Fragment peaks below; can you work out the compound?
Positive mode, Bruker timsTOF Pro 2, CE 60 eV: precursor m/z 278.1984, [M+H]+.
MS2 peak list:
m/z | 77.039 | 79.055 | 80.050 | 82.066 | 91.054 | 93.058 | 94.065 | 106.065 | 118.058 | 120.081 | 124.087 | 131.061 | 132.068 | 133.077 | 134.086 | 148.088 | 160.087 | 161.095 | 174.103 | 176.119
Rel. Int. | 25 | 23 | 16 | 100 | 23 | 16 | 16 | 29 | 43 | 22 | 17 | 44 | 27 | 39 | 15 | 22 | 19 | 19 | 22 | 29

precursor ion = C14H24N5O+
fragments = 133.077 C8H9N2+, 131.061 C8H7N2+, 82.066 C5H8N+
formula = C14H23N5O
rdbe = 6
groups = amide; tertiary amine; aniline nitrogen; pyrrolidine
smiles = CCNC(=O)CN1CCCC1c1ccc(N(C)C)nn1
